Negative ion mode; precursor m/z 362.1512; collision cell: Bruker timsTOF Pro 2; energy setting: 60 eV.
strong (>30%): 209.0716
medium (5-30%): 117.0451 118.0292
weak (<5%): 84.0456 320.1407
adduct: [M-H]-
candidate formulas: C13H23ClFN7O2 (-0.3 ppm), C21H21N3O3 (+0.5 ppm), C11H27FN3O7P (+3.9 ppm); 68 CHNOPSFCl formulas within 10 ppm
formula: C21H21N3O3
fragments: 209.0716 C13H9N2O-; 118.0292 C7H4NO-
smiles: CC(=O)N1CCCC(C(=O)Nc2ccc(-c3nc4ccccc4o3)cc2)C1
